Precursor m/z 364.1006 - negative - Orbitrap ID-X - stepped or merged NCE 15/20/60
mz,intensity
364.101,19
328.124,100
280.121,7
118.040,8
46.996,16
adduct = [M+Cl]-
formula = C16H19N5OS
groups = amide, thioether, pyridine
smiles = CSCCC(C(=O)NCc1nnc2ccccn12)n1cccc1
